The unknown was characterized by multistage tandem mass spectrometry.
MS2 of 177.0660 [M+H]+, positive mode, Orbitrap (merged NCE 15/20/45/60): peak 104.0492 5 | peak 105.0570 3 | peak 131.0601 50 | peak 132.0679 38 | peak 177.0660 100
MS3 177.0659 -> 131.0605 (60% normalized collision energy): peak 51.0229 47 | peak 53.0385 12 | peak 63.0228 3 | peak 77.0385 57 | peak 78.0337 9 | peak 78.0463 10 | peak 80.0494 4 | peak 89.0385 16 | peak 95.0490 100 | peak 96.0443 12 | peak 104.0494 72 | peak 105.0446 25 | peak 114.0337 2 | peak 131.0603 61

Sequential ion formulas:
C9H9N2O2+ -(CH2O2)-> C8H7N2+
Formula	C9H8N2O2
Smiles	C(=O)(O)Cc1ccc2nc[nH]c2c1
